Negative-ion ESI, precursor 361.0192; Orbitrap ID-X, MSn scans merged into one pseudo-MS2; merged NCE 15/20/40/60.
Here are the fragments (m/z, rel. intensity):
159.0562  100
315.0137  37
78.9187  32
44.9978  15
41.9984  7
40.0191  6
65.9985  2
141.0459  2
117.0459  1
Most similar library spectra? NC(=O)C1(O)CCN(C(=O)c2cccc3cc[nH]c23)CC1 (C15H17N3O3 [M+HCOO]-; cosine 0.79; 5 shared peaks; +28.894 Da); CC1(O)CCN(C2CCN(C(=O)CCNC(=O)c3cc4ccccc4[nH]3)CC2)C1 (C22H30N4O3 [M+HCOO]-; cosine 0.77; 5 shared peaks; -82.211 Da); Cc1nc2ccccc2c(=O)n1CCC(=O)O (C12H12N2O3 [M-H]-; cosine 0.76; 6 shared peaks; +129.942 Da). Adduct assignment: [M+HCOO]-. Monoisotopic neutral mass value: 316.0211. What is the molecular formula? C15H13BrN2O. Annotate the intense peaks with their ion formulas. 315.0137 C15H12BrN2O-; 159.0562 C9H7N2O-; 78.9187 Br-; 41.9984 CNO-; 40.0191 C2H2N-. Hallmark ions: 78.9187 = bromide; 41.9984 = cyanate. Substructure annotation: lactam; aniline nitrogen; benzene ring; aryl bromide. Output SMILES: CC1(c2ccc(Br)cc2)NC(=O)c2ccccc2N1.
